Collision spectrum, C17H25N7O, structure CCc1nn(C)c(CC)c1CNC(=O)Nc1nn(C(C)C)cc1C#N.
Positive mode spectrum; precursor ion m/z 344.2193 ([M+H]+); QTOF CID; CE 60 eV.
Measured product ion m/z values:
intense (30-100%): [151.124 123.092 136.100]
moderate (5-30%): [135.093 121.077 139.124 70.066 111.092 109.077 83.061 194.129 82.065 135.031 95.061]
faint (0-5%): [80.050 94.066]
Ion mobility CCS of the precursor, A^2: 185.3
